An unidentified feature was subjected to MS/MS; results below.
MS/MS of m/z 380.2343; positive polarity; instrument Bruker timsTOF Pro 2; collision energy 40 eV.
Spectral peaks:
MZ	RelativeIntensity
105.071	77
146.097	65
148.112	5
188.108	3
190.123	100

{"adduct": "[M+H]+", "fragments": "190.123 C12H16NO+, 148.112 C10H14N+, 146.097 C10H12N+, 105.071 C8H9+", "formula": "C23H29N3O2", "rdbe": "11", "smiles": "CC(NCc1ccccc1CN1CCOCC1)C(=O)N1CCc2ccccc21", "name": "1-(2,3-dihydro-1H-indol-1-yl)-2-[({2-[(morpholin-4-yl)methyl]phenyl}methyl)amino]propan-1-one"}
